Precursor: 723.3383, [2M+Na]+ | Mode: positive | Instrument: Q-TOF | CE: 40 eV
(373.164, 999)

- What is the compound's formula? C20H22N4O2
- Annotate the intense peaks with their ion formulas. 373.164 C20H22N4NaO2+
